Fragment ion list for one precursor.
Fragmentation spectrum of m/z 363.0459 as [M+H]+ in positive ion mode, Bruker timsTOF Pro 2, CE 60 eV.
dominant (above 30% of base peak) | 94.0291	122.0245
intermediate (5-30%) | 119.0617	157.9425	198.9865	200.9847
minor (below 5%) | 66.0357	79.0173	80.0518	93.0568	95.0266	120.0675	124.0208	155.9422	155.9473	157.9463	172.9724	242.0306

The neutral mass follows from [M+H]+ as 363.0459 - 1.0073 = 362.0386 Da.
Elemental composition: C15H15BrN4O2, +2.2 ppm, RDBE 10.
Fragment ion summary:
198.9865 C7H8BrN2+, loss of C8H8N2O2
122.0245 C6H4NO2+, loss of C9H12BrN3
120.0675 C7H8N2+, loss of C8H8BrN2O2
119.0617 C7H7N2+, loss of C8H9BrN2O2
94.0291 C5H4NO+, loss of C10H12BrN3O
79.0173 C5H3O+, loss of C10H13BrN4O
66.0357 C4H4N+, loss of C11H12BrN3O2
It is 5-[4-(5-bromopyridin-2-yl)piperazine-1-carbonyl]pyridin-2-ol, C15H15BrN4O2; SMILES string O=C(c1ccc(O)nc1)N1CCN(c2ccc(Br)cn2)CC1.
